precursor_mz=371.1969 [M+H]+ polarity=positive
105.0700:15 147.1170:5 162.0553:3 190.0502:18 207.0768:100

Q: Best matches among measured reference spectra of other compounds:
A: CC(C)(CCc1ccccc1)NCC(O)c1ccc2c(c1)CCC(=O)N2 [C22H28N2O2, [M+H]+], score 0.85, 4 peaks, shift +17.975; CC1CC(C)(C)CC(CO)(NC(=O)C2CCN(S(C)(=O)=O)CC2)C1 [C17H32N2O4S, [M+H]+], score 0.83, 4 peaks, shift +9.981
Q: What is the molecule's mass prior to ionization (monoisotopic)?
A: 370.1893
Q: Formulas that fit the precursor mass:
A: C21H26N2O4 (+1.0 ppm), C18H30ClF3O2 (+2.7 ppm), C13H30N4O6S (+2.7 ppm), C19H31FN2S2 (-4.4 ppm), C16H35ClN2OS2 (+4.6 ppm); 28 CHNOPSFCl formulas within 5 ppm
Q: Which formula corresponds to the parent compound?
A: C21H26N2O4
Q: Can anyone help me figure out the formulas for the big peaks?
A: 207.0768 C10H11N2O3+; 190.0502 C10H8NO3+; 105.0700 C8H9+
Q: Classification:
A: Benzoxazines / Benzoxazinones
Q: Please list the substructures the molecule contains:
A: lactam, phenol, alcohol, secondary amine, benzene ring
Q: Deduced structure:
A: Cc1ccccc1CC(C)(C)NCC(O)c1ccc(O)c2c1OCC(=O)N2
Q: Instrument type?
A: Orbitrap ID-X
Q: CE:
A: 30% (normalized)
